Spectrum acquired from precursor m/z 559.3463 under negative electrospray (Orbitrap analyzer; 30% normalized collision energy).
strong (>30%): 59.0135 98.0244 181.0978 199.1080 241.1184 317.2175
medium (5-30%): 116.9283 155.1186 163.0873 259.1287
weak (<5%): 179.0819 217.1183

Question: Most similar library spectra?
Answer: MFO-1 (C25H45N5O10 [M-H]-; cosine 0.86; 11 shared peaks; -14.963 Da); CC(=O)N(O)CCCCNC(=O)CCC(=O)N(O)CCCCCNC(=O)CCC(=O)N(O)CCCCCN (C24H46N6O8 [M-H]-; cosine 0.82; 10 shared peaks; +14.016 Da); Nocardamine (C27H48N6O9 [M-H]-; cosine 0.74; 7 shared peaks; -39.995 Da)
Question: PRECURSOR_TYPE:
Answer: [M-H]-
Question: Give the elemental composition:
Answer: C25H48N6O8
Question: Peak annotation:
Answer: 199.1080 C9H15N2O3-, 181.0978 C9H13N2O2-, 98.0244 C4H4NO2-
Question: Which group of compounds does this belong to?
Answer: Carboxylic acid derivatives
Question: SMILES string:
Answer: CC(=O)N(O)CCCCCNC(=O)CCC(=O)N(O)CCCCCNC(=O)CCC(=O)N(O)CCCCCN
Question: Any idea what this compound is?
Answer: deferoxamine
Question: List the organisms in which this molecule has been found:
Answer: Streptomyces coelicolor, Streptomyces albidoflavus, Streptomyces pilosus, Streptomyces venezuelae and 9 more
